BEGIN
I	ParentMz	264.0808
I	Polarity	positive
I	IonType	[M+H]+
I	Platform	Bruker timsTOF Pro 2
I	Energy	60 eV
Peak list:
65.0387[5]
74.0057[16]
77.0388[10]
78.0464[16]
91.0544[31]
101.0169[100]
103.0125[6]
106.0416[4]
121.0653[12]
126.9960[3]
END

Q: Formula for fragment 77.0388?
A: C6H5+
Q: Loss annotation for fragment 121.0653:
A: C4H5N3OS
Q: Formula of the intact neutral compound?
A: C12H13N3O2S
Q: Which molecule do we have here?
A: 1-[(3-methoxyphenyl)methyl]-3-(1,3-thiazol-2-yl)urea
Q: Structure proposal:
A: COc1cccc(CNC(=O)Nc2nccs2)c1
